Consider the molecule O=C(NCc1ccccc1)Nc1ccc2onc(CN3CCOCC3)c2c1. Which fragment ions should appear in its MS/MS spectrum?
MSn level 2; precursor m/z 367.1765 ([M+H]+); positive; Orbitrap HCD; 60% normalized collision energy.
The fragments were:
100.075   100
70.065   10
56.049   6
72.080   4
